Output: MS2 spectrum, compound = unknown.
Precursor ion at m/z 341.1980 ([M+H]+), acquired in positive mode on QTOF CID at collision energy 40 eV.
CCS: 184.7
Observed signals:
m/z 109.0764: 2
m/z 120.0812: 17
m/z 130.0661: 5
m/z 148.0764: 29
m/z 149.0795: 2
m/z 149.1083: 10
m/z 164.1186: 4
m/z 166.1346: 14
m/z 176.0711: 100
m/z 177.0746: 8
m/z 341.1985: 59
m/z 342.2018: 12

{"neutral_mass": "340.1899", "precursor_ion": "C19H25N4O2+", "fragments": "176.0711 C10H10NO2+, 166.1346 C9H16N3+, 164.1186 C9H14N3+, 149.1083 C9H13N2+, 148.0764 C9H10NO+, 130.0661 C9H8N+, 120.0812 C8H10N+", "formula": "C19H24N4O2", "rdbe": "10", "groups": "amide, pyridine, piperidine, imidazole", "smiles": "Cn1ccnc1C1CCCN(C(=O)c2cc(=O)[nH]c3c2CCCC3)C1"}
